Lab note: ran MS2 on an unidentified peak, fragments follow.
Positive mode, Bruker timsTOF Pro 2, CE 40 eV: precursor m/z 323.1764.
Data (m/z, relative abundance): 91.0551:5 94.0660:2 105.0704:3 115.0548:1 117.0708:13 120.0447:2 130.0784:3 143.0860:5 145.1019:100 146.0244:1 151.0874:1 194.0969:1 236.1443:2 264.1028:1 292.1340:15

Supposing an [M+H]+ ion, M works out to 323.1764 - 1.0073 = 322.1691 Da.
A 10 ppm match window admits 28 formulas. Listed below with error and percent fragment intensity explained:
C17H23FN2O3 -0.5 ppm, 84%
C20H22N2O2 +3.1 ppm, 97%
C10H20F2N8O2 +4.3 ppm, 86%
C15H23ClN6 +5.7 ppm, 93%
C13H19FN8O +7.9 ppm, 96%
m/z 146.0244 cannot arise from C13H19FN8O, but from C20H22N2O2 it is readily C8H4NO2+.
Consensus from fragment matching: C20H22N2O2 (+3.1 ppm error, RDBE 11).
The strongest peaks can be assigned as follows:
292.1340 C19H18NO2+, loss of methylamine (CH5N)
145.1019 C11H13+, loss of C9H10N2O2
143.0860 C11H11+, loss of C9H12N2O2
130.0784 C10H10+, loss of C10H13N2O2
117.0708 C9H9+, loss of C11H14N2O2
105.0704 C8H9+, loss of C12H14N2O2
91.0551 C7H7+, loss of C13H16N2O2; benzyl/tropylium
Portions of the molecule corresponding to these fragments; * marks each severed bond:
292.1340 *C(=O)c1cccc(NC(=O)C2(C)CCCc3ccccc32)c1
145.1019 *C1(C)CCCc2ccccc21
143.0860 *C1(C)CCCc2ccccc21
130.0784 *C1(*)CCCc2ccccc21
Everything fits CNC(=O)c1cccc(NC(=O)C2(C)CCCc3ccccc32)c1, a C20H22N2O2 molecule.
